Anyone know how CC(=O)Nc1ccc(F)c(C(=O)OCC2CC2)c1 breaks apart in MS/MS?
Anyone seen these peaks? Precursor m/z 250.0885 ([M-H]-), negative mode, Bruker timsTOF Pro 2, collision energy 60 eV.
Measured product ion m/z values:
```
82.030 = 7
88.019 = 95 (C6H2N-)
89.028 = 100 (C6H3N-)
108.026 = 39 (C6H3FN-)
109.034 = 78 (C6H4FN-)
116.015 = 61 (C7H2NO-)
132.045 = 2 (C8H6NO-)
136.020 = 100 (C7H3FNO-)
151.042 = 2
```
Collision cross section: 160.7
